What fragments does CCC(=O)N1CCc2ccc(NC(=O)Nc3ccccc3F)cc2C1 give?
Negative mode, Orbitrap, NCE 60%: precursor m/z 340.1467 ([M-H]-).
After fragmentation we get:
above 30% of base peak | 110.0405 [C6H5FN-]
5-30% | 203.1180 [C12H15N2O-], 118.0655 [C8H8N-], 90.0342 [C6H4N-]
below 5% | 147.0919 [C9H11N2-]
